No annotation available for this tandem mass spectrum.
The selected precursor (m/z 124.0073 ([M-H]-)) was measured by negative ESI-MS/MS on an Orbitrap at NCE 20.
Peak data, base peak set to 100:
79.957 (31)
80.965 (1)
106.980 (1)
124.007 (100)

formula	C2H7NO3S
smiles	NCCS(=O)(=O)O
name	taurine
